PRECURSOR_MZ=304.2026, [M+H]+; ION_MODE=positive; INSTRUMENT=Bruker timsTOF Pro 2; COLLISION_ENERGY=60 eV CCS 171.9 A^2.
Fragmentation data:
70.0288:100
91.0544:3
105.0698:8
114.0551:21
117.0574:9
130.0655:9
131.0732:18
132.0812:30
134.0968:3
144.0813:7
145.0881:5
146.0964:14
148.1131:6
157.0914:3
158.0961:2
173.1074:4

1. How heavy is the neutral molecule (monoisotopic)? 303.1947
2. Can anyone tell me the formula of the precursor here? C17H26N3O2+
3. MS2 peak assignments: 146.0964 C10H12N+, 132.0812 C9H10N+, 131.0732 C9H9N+, 114.0551 C5H8NO2+, 70.0288 C3H4NO+
4. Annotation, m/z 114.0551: C5H8NO2+
5. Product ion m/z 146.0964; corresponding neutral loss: C7H14N2O2
6. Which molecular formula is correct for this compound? C17H25N3O2
7. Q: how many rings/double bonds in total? 7
8. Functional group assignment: aniline nitrogen, urea, benzene ring, piperazine, morpholine
9. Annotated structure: Cc1cccc(N2CCN(C(=O)N3CCOCC3)CC2)c1C
